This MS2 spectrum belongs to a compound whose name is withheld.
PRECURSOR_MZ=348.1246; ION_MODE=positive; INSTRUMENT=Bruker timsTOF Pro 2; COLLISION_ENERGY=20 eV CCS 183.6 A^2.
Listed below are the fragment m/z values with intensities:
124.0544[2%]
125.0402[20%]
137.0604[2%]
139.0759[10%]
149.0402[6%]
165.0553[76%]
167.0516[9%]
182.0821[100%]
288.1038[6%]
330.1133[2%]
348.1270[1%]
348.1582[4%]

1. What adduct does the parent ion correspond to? [M+H]+
2. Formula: C18H18FNO5
3. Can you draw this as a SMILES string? C(C(=O)O)C(NC(=O)c1cc(OC)cc(OC)c1)c1ccc(F)cc1
